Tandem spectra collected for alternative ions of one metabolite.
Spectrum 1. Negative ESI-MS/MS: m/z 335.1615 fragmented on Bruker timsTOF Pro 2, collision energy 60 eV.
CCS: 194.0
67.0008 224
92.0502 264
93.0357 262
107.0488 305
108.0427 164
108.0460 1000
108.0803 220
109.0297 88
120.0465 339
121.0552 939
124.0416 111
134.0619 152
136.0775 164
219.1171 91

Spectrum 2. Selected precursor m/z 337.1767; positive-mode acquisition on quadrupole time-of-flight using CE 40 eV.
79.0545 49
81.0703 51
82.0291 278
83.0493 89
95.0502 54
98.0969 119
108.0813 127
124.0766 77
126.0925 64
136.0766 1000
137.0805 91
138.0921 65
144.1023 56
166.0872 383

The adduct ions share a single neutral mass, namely 336.1688 from 335.1615 as [M-H]-; 336.1694 from 337.1767 as [M+H]+.
1. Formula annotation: C17H24N2O5
2. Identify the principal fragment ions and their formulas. from the [M+H]+ precursor, 166.0872 C9H12NO2+, 136.0766 C8H10NO+, 108.0813 C7H10N+, 98.0969 C6H12N+, 82.0291 C4H4NO+
3. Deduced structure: Cc1cc(C2(C(=O)N3CCC(C(=O)O)C(C)C3)CCOCC2)on1
